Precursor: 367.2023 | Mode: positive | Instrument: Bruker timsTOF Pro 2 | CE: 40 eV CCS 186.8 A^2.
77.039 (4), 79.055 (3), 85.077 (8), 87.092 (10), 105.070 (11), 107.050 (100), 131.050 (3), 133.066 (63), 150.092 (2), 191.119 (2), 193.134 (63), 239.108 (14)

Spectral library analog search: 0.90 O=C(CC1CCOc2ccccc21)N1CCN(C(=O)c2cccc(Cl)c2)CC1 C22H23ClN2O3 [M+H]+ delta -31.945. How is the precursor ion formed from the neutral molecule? [M+H]+. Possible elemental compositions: C9H25F3N8O4 (-0.2 ppm), C22H26N2O3 (+1.9 ppm), C17H27ClN6O (+4.2 ppm); 52 CHNOPSFCl formulas within 10 ppm. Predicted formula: C22H26N2O3. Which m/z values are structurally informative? 77.039 = phenyl. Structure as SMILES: O=C(CC1CCOc2ccccc21)N1CCN(Cc2cccc(O)c2)CC1.
